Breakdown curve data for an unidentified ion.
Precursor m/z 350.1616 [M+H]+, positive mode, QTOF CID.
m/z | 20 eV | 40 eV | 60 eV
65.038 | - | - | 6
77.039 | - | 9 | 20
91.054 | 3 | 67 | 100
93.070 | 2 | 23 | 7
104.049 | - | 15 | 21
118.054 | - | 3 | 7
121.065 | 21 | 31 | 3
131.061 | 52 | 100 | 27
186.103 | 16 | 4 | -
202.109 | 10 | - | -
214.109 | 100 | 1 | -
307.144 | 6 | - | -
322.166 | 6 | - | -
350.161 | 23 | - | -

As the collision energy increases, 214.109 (C11H12N5+) gives way to 91.054 (C7H7+) as the dominant ion.
FORMULA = C19H19N5O2
SMILES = c1cc(OCC(=O)Nc2ccccc2-c2nnnn2C2CC2)ccc1C
NAME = N-[2-(1-cyclopropyl-1H-1,2,3,4-tetrazol-5-yl)phenyl]-2-(4-methylphenoxy)acetamide
